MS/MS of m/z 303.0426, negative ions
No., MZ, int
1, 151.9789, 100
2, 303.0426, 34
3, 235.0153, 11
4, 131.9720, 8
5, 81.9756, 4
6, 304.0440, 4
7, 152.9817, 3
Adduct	[M-H]-
Candidate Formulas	C14H15ClF2OS (-0.5 ppm), C10H5F5N6 (+1.0 ppm), C12H11F3N2O2S (+1.8 ppm), C9H10ClFN6O3 (+3.9 ppm), C13H12F3O3P (+7.4 ppm); 72 CHNOPSFCl formulas within 10 ppm
Formula	C12H11F3N2O2S
Fragments	151.9789 C4HF3NS-, 131.9720 C4F2NS-, 81.9756 C3NS-
Groups	amide, furan, thiazole, trifluoromethyl
Smiles	CCC(NC(=O)c1ccco1)c1nc(C(F)(F)F)cs1
Instrument	Bruker timsTOF Pro 2
Collision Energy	20 eV
Ccs	163.7
